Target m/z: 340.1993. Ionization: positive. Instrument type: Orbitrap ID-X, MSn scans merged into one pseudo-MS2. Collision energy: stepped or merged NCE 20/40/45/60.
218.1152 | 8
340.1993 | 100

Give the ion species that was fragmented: [M+Na]+
From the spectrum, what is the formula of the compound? C18H27N3O2
Assign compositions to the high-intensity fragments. 218.1152 C11H17NNaO2+
Anyone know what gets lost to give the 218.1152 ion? C7H10N2
Connectivity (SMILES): CCc1cccnc1NC(=O)C1CCCN1C(=O)CC(C)(C)C
